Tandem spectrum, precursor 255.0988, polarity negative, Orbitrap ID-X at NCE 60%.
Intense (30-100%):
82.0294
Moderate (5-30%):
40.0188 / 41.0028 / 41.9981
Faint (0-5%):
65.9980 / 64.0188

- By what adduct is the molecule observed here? [M-H]-
- So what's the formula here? C11H16N2O5
- Identify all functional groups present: carboxylic acid, amide, methoxy
- Annotation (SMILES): COCC(C)(CC(=O)O)NC(=O)c1cc(C)on1
